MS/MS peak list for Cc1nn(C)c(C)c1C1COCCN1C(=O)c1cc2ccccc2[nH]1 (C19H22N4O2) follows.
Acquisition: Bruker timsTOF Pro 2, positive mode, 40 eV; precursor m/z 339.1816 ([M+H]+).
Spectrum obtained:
strong (>30%): 144.045
medium (5-30%): 116.050 153.103 187.087 196.145
weak (<5%): 89.039 111.092 143.061
Ion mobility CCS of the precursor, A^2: 186.8
